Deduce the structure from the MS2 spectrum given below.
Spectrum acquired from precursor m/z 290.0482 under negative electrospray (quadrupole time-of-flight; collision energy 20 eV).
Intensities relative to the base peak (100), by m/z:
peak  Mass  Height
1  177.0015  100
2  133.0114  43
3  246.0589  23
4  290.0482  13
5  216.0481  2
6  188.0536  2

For [M-H]- the neutral molecule weighs 290.0482 + 1.0073 = 291.0555.
45 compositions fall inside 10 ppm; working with C14H13NO4S (-3.6 ppm; RDBE 9).
Fragments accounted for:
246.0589 C13H12NO2S-, loss of carbon dioxide (CO2)
133.0114 C8H5S-, loss of C6H7NO4
So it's O=C(O)C1COCCN1C(=O)c1csc2ccccc12, which fits C14H13NO4S.
